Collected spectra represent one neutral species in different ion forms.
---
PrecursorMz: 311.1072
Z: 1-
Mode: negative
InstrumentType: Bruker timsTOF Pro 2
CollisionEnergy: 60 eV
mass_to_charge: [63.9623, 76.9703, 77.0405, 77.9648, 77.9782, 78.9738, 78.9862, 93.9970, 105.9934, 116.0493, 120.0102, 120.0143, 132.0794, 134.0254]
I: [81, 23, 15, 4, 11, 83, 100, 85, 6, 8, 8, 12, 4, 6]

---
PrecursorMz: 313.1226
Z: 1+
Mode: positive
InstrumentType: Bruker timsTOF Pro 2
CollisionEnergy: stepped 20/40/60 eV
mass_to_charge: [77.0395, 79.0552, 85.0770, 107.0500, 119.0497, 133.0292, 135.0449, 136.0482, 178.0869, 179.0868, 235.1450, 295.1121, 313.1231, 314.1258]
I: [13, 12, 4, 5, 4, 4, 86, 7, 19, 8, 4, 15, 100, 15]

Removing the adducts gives 312.1145 from 311.1072 as [M-H]-, 312.1153 from 313.1226 as [M+H]+.
Q: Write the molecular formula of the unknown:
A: C14H20N2O4S
Q: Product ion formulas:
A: from the [M-H]- precursor, 93.9970 CH4NO2S-, 78.9862 CH3O2S-, 78.9738 HNO2S-, 76.9703 CHO2S-, 63.9623 O2S-
Q: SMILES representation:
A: CC1CN(Cc2ccccc2C(=O)O)CCN1S(C)(=O)=O
Q: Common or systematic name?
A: 2-{[(3R)-4-methanesulfonyl-3-methylpiperazin-1-yl]methyl}benzoic acid
